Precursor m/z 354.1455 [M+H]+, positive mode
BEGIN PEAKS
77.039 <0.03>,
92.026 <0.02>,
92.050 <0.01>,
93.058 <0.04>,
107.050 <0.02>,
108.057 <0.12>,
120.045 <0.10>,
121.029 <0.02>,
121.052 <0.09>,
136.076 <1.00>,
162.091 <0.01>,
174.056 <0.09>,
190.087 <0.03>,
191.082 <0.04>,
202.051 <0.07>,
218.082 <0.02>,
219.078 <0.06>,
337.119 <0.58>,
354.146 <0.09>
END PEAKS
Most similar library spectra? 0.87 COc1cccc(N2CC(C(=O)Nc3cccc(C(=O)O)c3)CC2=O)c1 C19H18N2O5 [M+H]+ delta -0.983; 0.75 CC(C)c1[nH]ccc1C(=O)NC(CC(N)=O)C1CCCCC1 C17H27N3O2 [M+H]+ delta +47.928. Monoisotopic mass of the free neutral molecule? 353.1376. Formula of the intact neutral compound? C19H19N3O4. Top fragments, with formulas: 337.119 C19H17N2O4+, 219.078 C11H11N2O3+, 202.051 C11H8NO3+, 174.056 C10H8NO2+, 136.076 C8H10NO+, 121.052 C7H7NO+, 120.045 C7H6NO+, 93.058 C6H7N+. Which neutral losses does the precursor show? H3N (ammonia) to 337.119. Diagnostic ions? 77.039 = phenyl. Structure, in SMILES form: COc1cccc(N2CC(C(=O)Nc3ccc(C(N)=O)cc3)CC2=O)c1. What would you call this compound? N-(4-carbamoylphenyl)-1-(3-methoxyphenyl)-5-oxopyrrolidine-3-carboxamide. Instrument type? Bruker timsTOF Pro 2. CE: 20/40/60 eV combined. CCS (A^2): 193.4.
